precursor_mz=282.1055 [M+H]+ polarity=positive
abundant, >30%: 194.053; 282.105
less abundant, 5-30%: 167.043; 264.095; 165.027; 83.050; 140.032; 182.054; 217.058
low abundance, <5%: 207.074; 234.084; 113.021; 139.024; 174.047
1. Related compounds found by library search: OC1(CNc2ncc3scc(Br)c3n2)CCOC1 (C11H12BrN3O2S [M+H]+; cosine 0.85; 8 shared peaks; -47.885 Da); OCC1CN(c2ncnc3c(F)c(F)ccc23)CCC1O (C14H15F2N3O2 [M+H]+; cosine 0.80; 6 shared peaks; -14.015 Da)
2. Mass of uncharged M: 281.0976
3. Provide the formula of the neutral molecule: C13H13F2N3O2
4. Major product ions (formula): 264.095 C13H12F2N3O+; 194.053 C9H6F2N3+; 167.043 C8H5F2N2+
5. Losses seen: H2O (water) to 264.095
6. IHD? 8
7. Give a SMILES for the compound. OC1(CNc2ncnc3cc(F)c(F)cc23)CCOC1
8. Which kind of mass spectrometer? Bruker timsTOF Pro 2
9. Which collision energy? stepped 20/40/60 eV
10. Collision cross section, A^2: 161.1
